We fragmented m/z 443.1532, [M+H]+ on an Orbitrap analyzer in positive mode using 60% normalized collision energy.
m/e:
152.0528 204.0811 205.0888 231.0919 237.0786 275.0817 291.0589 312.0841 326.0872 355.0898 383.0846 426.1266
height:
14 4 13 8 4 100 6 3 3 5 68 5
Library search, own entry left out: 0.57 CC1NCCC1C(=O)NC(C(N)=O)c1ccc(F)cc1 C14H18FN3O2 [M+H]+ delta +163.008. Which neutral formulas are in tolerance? C25H22N4O2S (-1.0 ppm), C24H26O6S (+2.1 ppm), C16H30N2O8S2 (+3.5 ppm), C10H29ClFN8O4PS (+3.8 ppm), C17H29ClF2N4OS2 (+4.5 ppm); 127 CHNOPSFCl formulas within 5 ppm. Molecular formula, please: C25H22N4O2S. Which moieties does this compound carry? amide, tertiary amine, benzene ring, pyridine, thiophene. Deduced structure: CN1CCc2c(sc(NC(=O)c3cc(-c4ccccc4)nc4ccccc34)c2C(N)=O)C1.
